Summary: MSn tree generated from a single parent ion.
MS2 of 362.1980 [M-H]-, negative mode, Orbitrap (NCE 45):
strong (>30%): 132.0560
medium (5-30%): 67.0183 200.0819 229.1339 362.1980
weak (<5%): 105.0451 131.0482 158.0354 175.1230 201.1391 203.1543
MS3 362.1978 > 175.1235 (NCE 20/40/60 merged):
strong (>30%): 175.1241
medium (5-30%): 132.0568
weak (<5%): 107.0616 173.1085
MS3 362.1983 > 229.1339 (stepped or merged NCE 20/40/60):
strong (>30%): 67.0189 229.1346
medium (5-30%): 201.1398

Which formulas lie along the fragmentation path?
C21H24N5O- -(C10H9N3O)-> C11H15N2-
C21H24N5O- -(C7H7N3)-> C14H17N2O-
FORMULA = C21H25N5O
SMILES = O=C(Nc1ccc2[nH]ncc2c1)C1CCn2c(cnc2C2CCCCC2)C1
